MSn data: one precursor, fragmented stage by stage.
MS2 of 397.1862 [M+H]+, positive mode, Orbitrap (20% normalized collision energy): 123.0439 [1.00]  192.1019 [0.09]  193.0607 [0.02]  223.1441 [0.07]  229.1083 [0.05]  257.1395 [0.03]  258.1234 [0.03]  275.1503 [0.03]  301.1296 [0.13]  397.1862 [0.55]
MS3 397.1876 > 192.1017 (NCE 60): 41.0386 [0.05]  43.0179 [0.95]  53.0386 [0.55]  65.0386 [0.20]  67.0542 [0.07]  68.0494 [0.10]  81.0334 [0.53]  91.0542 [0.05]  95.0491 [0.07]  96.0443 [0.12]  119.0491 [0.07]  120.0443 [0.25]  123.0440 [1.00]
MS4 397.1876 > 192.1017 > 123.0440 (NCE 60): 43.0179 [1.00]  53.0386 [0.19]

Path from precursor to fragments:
C21H25N4O4+ -(C10H11N3O2)-> C11H14NO2+ -(C4H7N)-> C7H7O2+
{"formula": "C21H24N4O4", "smiles": "Cc1ccc(-c2cc(C(=O)N(C)C3CCN(C(=O)c4cc(C)oc4C)C3)[nH]n2)o1"}
